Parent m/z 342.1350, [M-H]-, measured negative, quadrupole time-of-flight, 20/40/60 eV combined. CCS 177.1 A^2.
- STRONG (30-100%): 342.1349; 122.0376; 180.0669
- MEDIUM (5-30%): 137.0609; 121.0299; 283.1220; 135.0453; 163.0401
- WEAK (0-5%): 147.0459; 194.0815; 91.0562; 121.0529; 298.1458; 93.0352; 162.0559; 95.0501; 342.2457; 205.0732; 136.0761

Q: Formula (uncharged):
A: C19H21NO5
Q: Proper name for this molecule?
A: 4-{2-[2-(2-methoxy-4-methylphenoxy)acetamido]ethyl}benzoic acid
Q: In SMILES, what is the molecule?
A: COc1cc(C)ccc1OCC(=O)NCCc1ccc(C(=O)O)cc1
